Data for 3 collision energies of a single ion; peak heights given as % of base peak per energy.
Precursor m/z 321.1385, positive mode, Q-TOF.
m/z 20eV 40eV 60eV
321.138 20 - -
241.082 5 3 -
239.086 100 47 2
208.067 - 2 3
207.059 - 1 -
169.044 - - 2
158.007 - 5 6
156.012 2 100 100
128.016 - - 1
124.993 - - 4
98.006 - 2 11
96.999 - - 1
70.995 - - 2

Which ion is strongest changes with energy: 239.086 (C11H15N2O2S+) at the low end, 156.012 (C6H6NO2S+) at the high end.
Adduct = [M+H]+
Fragments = 239.086 C11H15N2O2S+; 156.012 C6H6NO2S+; 98.006 C4H4NS+
Formula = C15H20N4O2S
Smiles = COCc1nc(C(=O)N2CCCC2Cn2cc(C)cn2)cs1
